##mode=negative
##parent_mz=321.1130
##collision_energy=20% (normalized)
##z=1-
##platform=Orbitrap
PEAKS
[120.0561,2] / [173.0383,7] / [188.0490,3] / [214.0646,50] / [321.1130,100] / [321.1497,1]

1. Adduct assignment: [M-H]-
2. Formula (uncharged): C13H18N6O2S
3. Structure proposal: Cc1nn(C)c(C)c1S(=O)(=O)NC1CN(c2cnccn2)C1
